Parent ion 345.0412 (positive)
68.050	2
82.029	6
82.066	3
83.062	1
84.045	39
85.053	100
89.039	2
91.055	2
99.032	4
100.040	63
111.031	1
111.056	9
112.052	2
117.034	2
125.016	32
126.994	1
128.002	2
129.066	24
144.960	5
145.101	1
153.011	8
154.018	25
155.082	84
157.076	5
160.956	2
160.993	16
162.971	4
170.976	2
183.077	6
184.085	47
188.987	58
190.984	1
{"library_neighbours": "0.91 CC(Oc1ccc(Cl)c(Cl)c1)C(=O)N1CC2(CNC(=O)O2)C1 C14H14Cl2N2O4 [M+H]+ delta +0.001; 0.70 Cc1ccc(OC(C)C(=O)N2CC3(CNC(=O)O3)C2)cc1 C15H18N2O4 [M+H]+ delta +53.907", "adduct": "[M+H]+", "neutral_mass": "344.0331", "formula": "C14H14Cl2N2O4", "fragments": "188.987 C8H7Cl2O+; 184.085 C8H12N2O3+; 155.082 C7H11N2O2+; 129.066 C5H9N2O2+; 125.016 C7H6Cl+; 100.040 C4H6NO2+; 85.053 C4H7NO+; 84.045 C4H6NO+", "smiles": "CC(Oc1ccc(Cl)cc1Cl)C(=O)N1CC2(CNC(=O)O2)C1", "instrument": "Bruker timsTOF Pro 2", "collision_energy": "40 eV"}
